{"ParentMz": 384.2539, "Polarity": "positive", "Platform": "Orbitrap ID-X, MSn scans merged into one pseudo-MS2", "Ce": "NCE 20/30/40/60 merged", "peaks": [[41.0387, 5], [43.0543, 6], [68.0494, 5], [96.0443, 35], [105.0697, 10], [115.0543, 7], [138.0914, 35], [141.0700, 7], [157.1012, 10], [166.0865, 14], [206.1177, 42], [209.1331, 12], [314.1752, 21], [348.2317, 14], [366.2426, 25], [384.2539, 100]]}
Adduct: [M+H-H2O]+
Neutral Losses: H2O (water) to 366.2426, H4O2 (two waters) to 348.2317
Formula: C24H35NO4
Smiles: CC1=CC2C=C(C)C(C)C3C(CC(C)C)NC(=O)C23C(=O)C=CC(O)C(O)CC1
Name: Aspochalasin D
